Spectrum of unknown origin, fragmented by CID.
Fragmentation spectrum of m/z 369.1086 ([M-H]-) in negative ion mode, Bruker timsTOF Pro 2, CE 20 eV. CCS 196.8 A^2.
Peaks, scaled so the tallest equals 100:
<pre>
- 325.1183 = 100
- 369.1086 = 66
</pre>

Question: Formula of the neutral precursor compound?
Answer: C20H19FN2O2S
Question: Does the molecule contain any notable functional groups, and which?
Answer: carboxylic acid, tertiary amine, benzene ring, piperidine, thiazole, aryl fluoride
Question: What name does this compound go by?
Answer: 2-{[4-(1,3-benzothiazol-2-yl)piperidin-1-yl]methyl}-5-fluorobenzoic acid
Question: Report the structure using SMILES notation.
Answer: O=C(O)c1cc(F)ccc1CN1CCC(c2nc3ccccc3s2)CC1
